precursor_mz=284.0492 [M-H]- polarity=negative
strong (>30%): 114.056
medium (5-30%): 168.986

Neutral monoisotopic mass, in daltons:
285.0568
Formula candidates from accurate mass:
C13H13ClFNO3 (-1.1 ppm), C11H12ClF4NO (+7.4 ppm), C9H9ClFN7O (+8.3 ppm); 42 CHNOPSFCl formulas within 10 ppm
Molecular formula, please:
C13H13ClFNO3
Key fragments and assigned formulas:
168.986 C8H3ClFO-; 114.056 C5H8NO2-
Canonical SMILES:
O=C(O)C1CCCN1C(=O)Cc1c(F)cccc1Cl
Instrument:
Bruker timsTOF Pro 2
CE:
60 eV
Collision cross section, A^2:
175.8
